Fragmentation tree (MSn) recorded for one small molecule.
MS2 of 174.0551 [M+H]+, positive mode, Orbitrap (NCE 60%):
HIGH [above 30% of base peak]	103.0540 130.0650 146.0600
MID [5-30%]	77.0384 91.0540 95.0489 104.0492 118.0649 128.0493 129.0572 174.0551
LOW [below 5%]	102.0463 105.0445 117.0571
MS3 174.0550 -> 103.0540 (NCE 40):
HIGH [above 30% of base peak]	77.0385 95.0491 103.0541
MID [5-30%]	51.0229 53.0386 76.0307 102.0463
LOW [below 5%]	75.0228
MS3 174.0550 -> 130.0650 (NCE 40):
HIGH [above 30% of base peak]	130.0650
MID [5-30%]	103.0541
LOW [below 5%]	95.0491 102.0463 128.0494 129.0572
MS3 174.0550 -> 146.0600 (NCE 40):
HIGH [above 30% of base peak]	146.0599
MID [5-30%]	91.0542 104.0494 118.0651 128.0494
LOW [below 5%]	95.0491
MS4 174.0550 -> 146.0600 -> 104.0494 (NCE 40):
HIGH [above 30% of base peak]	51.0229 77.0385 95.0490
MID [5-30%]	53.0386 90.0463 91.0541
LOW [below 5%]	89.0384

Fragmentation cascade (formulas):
C10H8NO2+ -(CO2)-> C9H8N+
C10H8NO2+ -(CO)-> C9H8NO+ -(C2H2O)-> C7H6N+
Formula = C10H7NO2
Smiles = O=C(O)c1ccnc2ccccc12
Name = Quinoline-4-carboxylic acid
